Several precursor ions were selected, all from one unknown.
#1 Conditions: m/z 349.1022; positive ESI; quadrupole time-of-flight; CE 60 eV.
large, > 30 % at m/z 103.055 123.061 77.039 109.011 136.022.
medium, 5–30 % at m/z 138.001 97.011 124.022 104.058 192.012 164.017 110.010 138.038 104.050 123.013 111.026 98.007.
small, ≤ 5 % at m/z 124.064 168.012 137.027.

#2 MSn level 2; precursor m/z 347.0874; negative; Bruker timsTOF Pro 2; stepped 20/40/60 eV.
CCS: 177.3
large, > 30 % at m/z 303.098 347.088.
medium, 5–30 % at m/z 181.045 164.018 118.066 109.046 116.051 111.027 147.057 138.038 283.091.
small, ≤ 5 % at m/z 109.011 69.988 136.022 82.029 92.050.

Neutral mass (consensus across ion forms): 348.0949 from 349.1022 as [M+H]+; 348.0947 from 347.0874 as [M-H]-
formula	C17H17FN2O3S
fragments	from the [M+H]+ precursor, 136.022 C7H6NS+; 123.061 C8H8F+; 109.011 C6H5S+; 103.055 C8H7+; 77.039 C6H5+
name	1-[2-(2-fluorophenyl)ethyl]-6-oxo-2-(1,3-thiazol-4-yl)piperidine-3-carboxylic acid
smiles	C1CC(=O)N(CCc2ccccc2F)C(c2cscn2)C1C(=O)O
